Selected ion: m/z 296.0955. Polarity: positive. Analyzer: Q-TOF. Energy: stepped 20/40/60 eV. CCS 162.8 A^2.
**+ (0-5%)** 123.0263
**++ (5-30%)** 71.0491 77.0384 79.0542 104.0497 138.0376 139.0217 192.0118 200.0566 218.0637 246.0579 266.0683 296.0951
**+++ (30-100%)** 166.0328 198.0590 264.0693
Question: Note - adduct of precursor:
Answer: [M+H]+
Question: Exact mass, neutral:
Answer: 295.0878
Question: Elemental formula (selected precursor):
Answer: C14H18NO4S+
Question: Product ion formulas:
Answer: 264.0693 C13H14NO3S+; 198.0590 C9H12NO2S+; 166.0328 C8H8NOS+
Question: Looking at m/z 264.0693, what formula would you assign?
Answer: C13H14NO3S+
Question: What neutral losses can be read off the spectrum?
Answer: CH4O (methanol) to 264.0693
Question: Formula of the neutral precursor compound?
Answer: C14H17NO4S
Question: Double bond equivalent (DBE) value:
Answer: 7
Question: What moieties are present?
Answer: ester, amide, methoxy, thiophene
Question: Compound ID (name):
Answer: methyl 2-(oxolane-2-amido)-4H,5H,6H-cyclopenta[b]thiophene-3-carboxylate
Question: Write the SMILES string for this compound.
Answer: COC(=O)c1c(NC(=O)C2CCCO2)sc2c1CCC2
